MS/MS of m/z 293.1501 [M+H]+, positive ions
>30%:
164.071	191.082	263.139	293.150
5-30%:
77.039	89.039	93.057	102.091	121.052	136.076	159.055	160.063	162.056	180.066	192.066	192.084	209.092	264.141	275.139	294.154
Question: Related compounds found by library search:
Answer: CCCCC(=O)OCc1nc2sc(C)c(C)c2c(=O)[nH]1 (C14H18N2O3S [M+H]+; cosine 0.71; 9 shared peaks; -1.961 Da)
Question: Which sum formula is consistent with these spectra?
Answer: C15H20N2O4
Question: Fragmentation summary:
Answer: 275.139 C15H19N2O3+, 263.139 C14H19N2O3+, 209.092 C10H13N2O3+, 191.082 C10H11N2O2+, 160.063 C9H8N2O+
Question: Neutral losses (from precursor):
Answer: H2O (water) to 275.139, CH2O (formaldehyde) to 263.139
Question: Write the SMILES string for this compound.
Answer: COc1cc(CO)ccc1OCc1noc(C(C)(C)C)n1
Question: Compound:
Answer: {4-[(5-tert-butyl-1,2,4-oxadiazol-3-yl)methoxy]-3-methoxyphenyl}methanol
Question: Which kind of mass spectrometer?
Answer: Bruker timsTOF Pro 2
Question: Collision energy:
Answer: stepped 20/40/60 eV
Question: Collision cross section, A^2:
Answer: 172.7
